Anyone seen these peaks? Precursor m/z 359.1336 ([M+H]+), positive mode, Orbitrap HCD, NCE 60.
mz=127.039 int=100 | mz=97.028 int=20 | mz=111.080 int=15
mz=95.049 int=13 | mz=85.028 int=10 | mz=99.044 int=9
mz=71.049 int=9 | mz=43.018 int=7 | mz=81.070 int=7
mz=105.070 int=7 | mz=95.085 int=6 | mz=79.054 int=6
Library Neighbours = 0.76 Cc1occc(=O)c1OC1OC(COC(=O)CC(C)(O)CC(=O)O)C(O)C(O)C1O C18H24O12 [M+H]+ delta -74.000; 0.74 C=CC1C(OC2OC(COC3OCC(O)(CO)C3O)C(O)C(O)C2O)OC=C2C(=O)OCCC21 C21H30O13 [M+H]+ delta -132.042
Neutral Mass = 358.1264
Formula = C16H22O9
Precursor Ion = C16H23O9+
Rdbe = 6
Np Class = Terpenoids / Monoterpenoids
Smiles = C=CC1C(OC2OC(CO)C(O)C(O)C2O)OC=C2C(=O)OCCC21
Name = Sweroside
